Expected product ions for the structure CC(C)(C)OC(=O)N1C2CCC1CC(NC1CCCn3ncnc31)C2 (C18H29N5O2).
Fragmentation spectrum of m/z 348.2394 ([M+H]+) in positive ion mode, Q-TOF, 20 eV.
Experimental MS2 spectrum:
mass,I,Ion
292.178,100,C14H22N5O2+
274.165,12,C14H20N5O+
223.148,11,
154.087,2,
154.083,2,
139.099,8,
122.072,7,C6H8N3+
110.096,3,C7H12N+
